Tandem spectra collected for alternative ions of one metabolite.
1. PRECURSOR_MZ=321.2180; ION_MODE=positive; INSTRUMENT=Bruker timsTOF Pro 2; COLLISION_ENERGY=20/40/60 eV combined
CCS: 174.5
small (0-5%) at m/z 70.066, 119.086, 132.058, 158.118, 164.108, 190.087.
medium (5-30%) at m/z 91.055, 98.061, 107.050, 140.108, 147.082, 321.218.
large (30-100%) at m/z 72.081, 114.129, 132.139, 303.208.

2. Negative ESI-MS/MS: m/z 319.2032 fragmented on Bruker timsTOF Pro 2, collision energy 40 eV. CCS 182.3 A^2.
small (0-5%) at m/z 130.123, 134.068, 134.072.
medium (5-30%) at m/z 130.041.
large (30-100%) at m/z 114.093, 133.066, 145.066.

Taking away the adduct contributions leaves 320.2107 from 321.2180 as [M+H]+, 320.2105 from 319.2032 as [M-H]-.
From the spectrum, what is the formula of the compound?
C18H28N2O3
MS2 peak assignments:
from the [M+H]+ precursor, 303.208 C18H27N2O2+; 132.139 C7H18NO+; 114.129 C7H16N+; 91.055 C7H7+; 72.081 C4H10N+
Q: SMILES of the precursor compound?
CC(C)N(CC(C)(C)O)C(=O)NCC1CCOc2ccccc21
